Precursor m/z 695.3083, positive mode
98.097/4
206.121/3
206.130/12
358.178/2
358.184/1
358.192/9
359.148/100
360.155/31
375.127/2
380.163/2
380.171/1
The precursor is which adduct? [2M+Na]+
What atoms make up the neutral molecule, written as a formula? C19H20N4O2
Major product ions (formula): 359.148 C19H20N4NaO2+; 206.130 C11H16N3O+
Annotated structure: O1CCN(c2cccc(CNC(=O)c3ccc4cc[nH]c4c3)n2)CC1
Title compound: N-{[6-(morpholin-4-yl)pyridin-2-yl]methyl}-1H-indole-6-carboxamide
Which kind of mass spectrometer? Bruker timsTOF Pro 2
Which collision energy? stepped 20/40/60 eV
CCS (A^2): 254.5
